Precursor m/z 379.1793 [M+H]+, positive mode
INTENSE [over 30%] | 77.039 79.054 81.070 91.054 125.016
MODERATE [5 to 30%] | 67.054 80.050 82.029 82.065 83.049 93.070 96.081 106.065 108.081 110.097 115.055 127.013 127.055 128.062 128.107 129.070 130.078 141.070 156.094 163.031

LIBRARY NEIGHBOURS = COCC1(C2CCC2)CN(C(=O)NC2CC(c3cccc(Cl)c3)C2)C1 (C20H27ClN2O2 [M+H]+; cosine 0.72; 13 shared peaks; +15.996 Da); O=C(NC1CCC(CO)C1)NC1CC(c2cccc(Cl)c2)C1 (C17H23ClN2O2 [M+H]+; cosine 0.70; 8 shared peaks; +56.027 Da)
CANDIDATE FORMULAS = C16H20F2N8O (-2.1 ppm), C20H27ClN2O3 (+2.7 ppm), C18H23F5N2O (-2.7 ppm); 83 CHNOPSFCl formulas within 10 ppm
FORMULA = C20H27ClN2O3
DIAGNOSTIC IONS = 125.016 = chlorobenzyl, 77.039 = phenyl
SMILES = O=C(NCC1(c2cccc(Cl)c2)CCOCC1)N1CC(C2CCOC2)C1
NAME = N-{[4-(3-chlorophenyl)oxan-4-yl]methyl}-3-(oxolan-3-yl)azetidine-1-carboxamide
INSTRUMENT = Bruker timsTOF Pro 2
COLLISION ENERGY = 60 eV
CCS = 191.2
